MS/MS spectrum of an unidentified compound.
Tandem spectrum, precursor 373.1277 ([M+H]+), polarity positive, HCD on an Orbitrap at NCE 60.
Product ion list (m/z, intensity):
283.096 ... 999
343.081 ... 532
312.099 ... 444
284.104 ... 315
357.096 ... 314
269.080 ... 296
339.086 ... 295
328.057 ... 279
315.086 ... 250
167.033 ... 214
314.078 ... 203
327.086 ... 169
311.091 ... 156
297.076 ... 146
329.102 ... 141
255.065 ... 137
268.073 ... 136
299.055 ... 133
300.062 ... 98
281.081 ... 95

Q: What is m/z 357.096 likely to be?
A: C19H17O7+
Q: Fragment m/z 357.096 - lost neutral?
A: CH4
Q: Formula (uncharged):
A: C20H20O7
Q: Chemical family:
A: Flavonoids
Q: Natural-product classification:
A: Shikimates and Phenylpropanoids > Flavonoids
Q: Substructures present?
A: methoxy, benzene ring
Q: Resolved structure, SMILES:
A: COc1cc(OC)c2c(=O)cc(-c3cc(OC)c(OC)c(OC)c3)oc2c1
Q: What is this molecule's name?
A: 5,7,3',4',5'-Pentamethoxyflavone
Q: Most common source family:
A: Rutaceae
